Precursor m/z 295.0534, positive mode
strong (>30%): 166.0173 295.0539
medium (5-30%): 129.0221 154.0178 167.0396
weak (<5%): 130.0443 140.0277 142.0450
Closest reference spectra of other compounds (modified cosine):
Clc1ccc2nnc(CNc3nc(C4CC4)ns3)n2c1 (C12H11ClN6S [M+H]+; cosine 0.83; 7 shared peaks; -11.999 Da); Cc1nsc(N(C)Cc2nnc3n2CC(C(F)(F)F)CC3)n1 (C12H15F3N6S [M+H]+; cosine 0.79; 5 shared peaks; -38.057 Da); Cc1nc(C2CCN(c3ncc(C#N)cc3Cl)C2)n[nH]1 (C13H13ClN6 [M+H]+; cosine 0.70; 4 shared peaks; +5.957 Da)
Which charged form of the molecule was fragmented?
[M+H]+
Candidate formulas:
C11H11ClN6S (+2.3 ppm), C11H13F3N2S2 (-3.7 ppm), C14H9F3N2S (+7.7 ppm), C12H6N8S (+8.5 ppm), C8H17ClFO6P (+8.8 ppm); 67 CHNOPSFCl formulas within 10 ppm
Chemical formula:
C11H11ClN6S
PRECURSOR_FORMULA:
C11H12ClN6S+
Fragment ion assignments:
166.0173 C7H5ClN3+, 142.0450 C5H8N3S+
Anyone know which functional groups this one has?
pyridine; aryl chloride
Give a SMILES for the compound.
CCc1nsc(NCc2nnc3ccc(Cl)cn23)n1
Instrument:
Bruker timsTOF Pro 2
Energy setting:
20 eV
CCS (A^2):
164.2
